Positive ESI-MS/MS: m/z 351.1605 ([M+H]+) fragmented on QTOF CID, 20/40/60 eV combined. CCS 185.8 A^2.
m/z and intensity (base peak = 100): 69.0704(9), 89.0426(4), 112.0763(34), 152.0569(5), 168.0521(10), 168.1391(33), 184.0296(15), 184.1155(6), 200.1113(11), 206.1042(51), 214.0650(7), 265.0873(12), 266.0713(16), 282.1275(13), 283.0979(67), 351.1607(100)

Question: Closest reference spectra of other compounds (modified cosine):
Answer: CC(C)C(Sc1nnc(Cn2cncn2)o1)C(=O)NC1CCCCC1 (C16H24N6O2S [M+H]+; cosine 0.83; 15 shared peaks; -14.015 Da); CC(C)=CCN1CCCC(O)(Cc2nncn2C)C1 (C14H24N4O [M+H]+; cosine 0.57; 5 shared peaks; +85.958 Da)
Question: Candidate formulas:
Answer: C11H25ClF2N4O4 (0.0 ppm), C15H22N6O2S (+2.1 ppm), C17H28F2OS2 (-5.0 ppm), C9H25Cl2FN8O (+5.7 ppm); 67 CHNOPSFCl formulas within 10 ppm
Question: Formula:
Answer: C15H22N6O2S
Question: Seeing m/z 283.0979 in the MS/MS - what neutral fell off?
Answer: C5H8
Question: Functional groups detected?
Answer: amide, thioether
Question: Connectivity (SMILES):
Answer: CC(C)C(Sc1nnc(Cn2cncn2)o1)C(=O)NC1CCCC1
